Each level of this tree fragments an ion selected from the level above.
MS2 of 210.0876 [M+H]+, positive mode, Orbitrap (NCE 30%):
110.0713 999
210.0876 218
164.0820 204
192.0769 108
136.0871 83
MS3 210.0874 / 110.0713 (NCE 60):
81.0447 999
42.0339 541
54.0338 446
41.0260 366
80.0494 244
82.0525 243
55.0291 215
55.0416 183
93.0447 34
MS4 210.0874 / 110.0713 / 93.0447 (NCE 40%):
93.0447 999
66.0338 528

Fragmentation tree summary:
C9H12N3O3+, minus C4H4O3 gives C5H8N3+, minus H3N gives C5H5N2+
Formula: C9H11N3O3. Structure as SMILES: Cn1ccc(N2CC(C(=O)O)CC2=O)n1.
